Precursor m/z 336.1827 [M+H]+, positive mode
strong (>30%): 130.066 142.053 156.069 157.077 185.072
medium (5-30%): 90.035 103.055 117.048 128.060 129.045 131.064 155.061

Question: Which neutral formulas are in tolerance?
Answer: C19H21N5O (+2.4 ppm), C15H26FNO6 (+3.0 ppm), C18H25NO5 (+6.4 ppm), C16H31ClNO2P (-8.0 ppm), C12H26N5O4P (+9.5 ppm); 26 CHNOPSFCl formulas within 10 ppm
Question: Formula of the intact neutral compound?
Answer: C19H21N5O
Question: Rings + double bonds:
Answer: 12
Question: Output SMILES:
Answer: Cc1cnn(-c2ccc(C(=O)N3CCCC3Cn3cccn3)cc2)c1
Question: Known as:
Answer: 4-methyl-1-(4-{2-[(1H-pyrazol-1-yl)methyl]pyrrolidine-1-carbonyl}phenyl)-1H-pyrazole
Question: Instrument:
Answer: Bruker timsTOF Pro 2
Question: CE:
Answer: 60 eV
Question: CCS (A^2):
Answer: 187.2
